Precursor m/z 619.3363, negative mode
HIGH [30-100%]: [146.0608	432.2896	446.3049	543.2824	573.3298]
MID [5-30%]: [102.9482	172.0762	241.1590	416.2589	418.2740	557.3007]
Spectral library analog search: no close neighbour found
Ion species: [M+HCOO]-
Neutral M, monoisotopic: 574.3382
Anyone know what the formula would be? C33H45F3N2O3
Product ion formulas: 573.3298 C33H44F3N2O3-; 446.3049 C28H39F3N-; 432.2896 C29H38NO2-; 418.2740 C28H36NO2-; 416.2589 C28H34NO2-; 241.1590 C17H21O-; 172.0762 C11H10NO-; 146.0608 C9H8NO-
Losses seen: CH2O2 (formic acid from the adduct) to 573.3298
Which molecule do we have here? CDDO-dhTFEA
Structure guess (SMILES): CC1(C)CCC2(C(=O)NCC(F)(F)F)CCC3(C)C(C(=O)CC4C5(C)C=C(C#N)C(=O)C(C)(C)C5CCC43C)C2C1
MS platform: Orbitrap ID-X
CE: 60% (normalized)
